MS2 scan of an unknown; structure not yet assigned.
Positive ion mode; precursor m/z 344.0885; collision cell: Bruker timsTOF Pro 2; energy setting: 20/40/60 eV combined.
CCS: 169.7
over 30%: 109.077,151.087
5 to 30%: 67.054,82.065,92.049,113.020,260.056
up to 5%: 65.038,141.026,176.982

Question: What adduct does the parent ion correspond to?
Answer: [M+H]+
Question: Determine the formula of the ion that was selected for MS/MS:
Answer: C14H16F2N3O3S+
Question: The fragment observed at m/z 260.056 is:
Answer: C11H12F2NO2S+
Question: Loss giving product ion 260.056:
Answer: C3H4N2O
Question: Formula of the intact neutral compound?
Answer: C14H15F2N3O3S
Question: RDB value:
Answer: 8
Question: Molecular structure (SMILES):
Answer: C1CCC(NS(=O)(=O)c2cc(F)ccc2F)(c2noc(C)n2)C1
